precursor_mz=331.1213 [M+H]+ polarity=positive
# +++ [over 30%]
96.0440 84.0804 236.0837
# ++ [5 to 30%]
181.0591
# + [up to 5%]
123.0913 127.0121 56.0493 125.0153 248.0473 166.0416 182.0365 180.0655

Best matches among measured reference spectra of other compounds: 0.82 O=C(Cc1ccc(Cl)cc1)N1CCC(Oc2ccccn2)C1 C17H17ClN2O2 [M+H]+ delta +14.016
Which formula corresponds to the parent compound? C18H19ClN2O2
Functional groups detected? amide; benzene ring; pyridine; piperidine; aryl chloride
Translate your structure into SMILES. O=C(Cc1ccc(Cl)cc1)N1CCC(Oc2ccncc2)CC1
Which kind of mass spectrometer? Orbitrap ID-X
Which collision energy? NCE 30
